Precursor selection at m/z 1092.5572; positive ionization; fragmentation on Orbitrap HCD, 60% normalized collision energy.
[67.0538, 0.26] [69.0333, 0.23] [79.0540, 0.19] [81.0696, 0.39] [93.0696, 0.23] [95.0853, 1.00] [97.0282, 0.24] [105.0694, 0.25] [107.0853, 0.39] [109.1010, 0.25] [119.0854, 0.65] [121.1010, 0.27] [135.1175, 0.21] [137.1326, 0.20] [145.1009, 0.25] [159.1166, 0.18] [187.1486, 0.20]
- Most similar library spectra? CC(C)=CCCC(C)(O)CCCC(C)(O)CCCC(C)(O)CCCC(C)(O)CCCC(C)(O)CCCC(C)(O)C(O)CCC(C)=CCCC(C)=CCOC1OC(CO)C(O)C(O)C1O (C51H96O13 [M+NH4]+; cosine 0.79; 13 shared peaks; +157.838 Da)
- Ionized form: [M+NH4]+
- Monoisotopic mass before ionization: 1074.5247
- Formula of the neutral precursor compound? C52H82O23
- Formula, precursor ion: C52H86NO23+
- Which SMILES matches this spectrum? CC1(C)CCC2(C(=O)OC3OC(CO)C(O)C(O)C3O)C(O)CC3(C)C(=CCC4C5(C)CCC(OC6OC(C(=O)O)C(OC7OCC(O)C(O)C7O)C(OC7OCC(O)(CO)C7O)C6O)C(C)(C)C5CCC43C)C2C1
